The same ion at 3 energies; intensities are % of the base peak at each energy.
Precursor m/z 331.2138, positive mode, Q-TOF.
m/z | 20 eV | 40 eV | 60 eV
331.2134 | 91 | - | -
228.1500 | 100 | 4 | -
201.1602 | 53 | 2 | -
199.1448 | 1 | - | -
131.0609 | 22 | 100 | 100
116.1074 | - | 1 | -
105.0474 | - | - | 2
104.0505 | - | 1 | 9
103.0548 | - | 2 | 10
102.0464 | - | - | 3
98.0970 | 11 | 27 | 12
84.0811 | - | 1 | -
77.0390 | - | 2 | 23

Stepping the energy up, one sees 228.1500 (C14H18N3+) lose its lead to 131.0609 (C8H7N2+).
Ionization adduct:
[M+H]+
What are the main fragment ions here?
228.1500 C14H18N3+; 201.1602 C10H21N2O2+; 131.0609 C8H7N2+; 98.0970 C6H12N+; 77.0390 C6H5+
Elemental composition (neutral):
C18H26N4O2
Elucidated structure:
C1CCCN(Cc2ccc3cn[nH]c3c2)C1COC(=O)NCCC
